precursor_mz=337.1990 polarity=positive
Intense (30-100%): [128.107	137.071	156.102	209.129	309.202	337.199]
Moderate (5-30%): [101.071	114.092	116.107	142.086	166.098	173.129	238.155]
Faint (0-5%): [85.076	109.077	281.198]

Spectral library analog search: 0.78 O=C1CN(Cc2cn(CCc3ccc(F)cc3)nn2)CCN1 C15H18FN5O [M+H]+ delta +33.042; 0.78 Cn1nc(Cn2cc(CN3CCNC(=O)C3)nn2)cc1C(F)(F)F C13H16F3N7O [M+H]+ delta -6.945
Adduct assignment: [M+H]+
Possible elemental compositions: C12H25FN6O4 (-1.2 ppm), C15H24N6O3 (+2.2 ppm), C14H29ClN4O3 (-3.3 ppm), C16H29FO6 (-9.2 ppm); 29 CHNOPSFCl formulas within 10 ppm
MolecularFormula: C15H24N6O3
Formula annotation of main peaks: 309.202 C14H25N6O2+; 156.102 C8H14NO2+; 142.086 C7H12NO2+; 128.107 C7H14NO+; 114.092 C6H12NO+
Write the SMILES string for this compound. CC1(C)CN(C(=O)Cn2cc(CN3CCNC(=O)C3)nn2)CCO1
Instrument: Bruker timsTOF Pro 2
CE: 20 eV
CCS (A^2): 180.8
